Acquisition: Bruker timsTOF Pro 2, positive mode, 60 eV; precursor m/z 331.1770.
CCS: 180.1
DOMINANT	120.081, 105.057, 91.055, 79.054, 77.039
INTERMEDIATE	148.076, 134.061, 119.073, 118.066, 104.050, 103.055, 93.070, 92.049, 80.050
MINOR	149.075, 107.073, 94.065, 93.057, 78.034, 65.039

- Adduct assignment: [M+H]+
- What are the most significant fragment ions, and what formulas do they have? 120.081 C8H10N+; 118.066 C8H8N+; 105.057 C7H7N+; 104.050 C7H6N+; 103.055 C8H7+; 91.055 C7H7+; 79.054 C6H7+; 77.039 C6H5+
- Peak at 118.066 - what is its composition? C8H8N+
- What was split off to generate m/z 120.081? C9H13N3O3
- List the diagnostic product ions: 77.039 = phenyl
- Give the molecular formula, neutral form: C17H22N4O3
- Rings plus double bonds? 9
- Best-matching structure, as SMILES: Cc1noc(C2(NC(=O)c3cccc(N(C)C)c3)CCOCC2)n1
